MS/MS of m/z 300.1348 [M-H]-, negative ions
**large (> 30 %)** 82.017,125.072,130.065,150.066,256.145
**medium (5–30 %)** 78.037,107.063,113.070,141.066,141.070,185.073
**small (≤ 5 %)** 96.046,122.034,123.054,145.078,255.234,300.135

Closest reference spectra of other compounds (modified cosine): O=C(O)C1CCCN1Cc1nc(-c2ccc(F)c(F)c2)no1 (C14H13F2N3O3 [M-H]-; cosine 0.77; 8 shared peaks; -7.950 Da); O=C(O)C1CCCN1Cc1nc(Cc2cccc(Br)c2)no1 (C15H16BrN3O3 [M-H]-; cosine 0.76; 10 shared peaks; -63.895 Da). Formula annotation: C16H19N3O3. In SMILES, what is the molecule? Cc1ccccc1Cc1noc(CN2CCCC2C(=O)O)n1. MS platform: Bruker timsTOF Pro 2. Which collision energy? stepped 20/40/60 eV. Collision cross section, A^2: 183.2.
